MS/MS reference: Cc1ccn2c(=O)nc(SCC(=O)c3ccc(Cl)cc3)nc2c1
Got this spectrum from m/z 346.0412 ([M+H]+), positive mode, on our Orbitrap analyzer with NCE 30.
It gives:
TALL [>30%]: [138.9945 [C7H4ClO+]]
MEDIUM [5-30%]: [166.0435 [C7H8N3S+] 134.0713 [C7H8N3+] 167.0275 192.0227 [C8H6N3OS+] 346.0410 [C16H13ClN3O2S+]]
